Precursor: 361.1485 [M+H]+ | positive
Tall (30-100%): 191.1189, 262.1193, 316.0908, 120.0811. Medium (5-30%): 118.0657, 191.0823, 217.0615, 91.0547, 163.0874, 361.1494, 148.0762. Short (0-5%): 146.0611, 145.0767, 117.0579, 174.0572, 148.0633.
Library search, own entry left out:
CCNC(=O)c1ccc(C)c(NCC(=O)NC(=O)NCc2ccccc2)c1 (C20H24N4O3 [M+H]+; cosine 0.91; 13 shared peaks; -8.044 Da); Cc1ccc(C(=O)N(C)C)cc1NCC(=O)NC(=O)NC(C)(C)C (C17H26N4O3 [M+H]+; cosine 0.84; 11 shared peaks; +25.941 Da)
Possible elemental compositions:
C16H23F2N2O3P (-0.6 ppm), C15H19F3N4O3 (+0.8 ppm), C13H25FO10 (-5.4 ppm), C18H16N8O (-9.7 ppm); 85 CHNOPSFCl formulas within 10 ppm
Anyone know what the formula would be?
C15H19F3N4O3
Key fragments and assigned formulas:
316.0908 C13H13F3N3O3+; 262.1193 C13H16N3O3+; 217.0615 C11H9N2O3+; 148.0762 C9H10NO+; 120.0811 C8H10N+; 91.0547 C7H7+
Tentative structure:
O=C(NCC(F)(F)F)NC(=O)CNc1cc(C(=O)NCC)ccc1C
Instrument:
Bruker timsTOF Pro 2
Energy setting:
20/40/60 eV combined
CCS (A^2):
174.6
